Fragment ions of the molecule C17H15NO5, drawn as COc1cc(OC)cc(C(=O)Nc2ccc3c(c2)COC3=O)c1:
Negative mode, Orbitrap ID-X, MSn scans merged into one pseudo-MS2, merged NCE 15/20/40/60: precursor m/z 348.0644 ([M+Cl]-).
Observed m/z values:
- over 30%: 122.0373 / 312.0877 [C17H14NO5-] / 297.0641 [C16H11NO5-]
- 5 to 30%: 95.0135 / 296.0564 [C16H10NO5-] / 174.0195 [C9H4NO3-]
- up to 5%: 41.9983 [CNO-] / 120.0454 [C7H6NO-] / 123.0451 [C7H7O2-] / 138.0319 / 269.0691 [C15H11NO4-] / 281.0330 [C15H7NO5-]
